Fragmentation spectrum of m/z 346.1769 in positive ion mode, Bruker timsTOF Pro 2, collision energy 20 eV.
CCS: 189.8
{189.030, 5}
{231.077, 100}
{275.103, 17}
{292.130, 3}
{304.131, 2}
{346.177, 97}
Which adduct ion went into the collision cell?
[M+H]+
Empirical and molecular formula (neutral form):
C18H23N3O4
Assign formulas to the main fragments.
292.130 C14H18N3O4+; 275.103 C14H15N2O4+; 231.077 C12H11N2O3+; 189.030 C9H5N2O3+
Which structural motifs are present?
amide, benzene ring, morpholine, pyrimidine
Structural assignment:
C(C)(C)n1c(=O)[nH]c2cc(C(=O)N3CCOC(CC)C3)ccc2c1=O
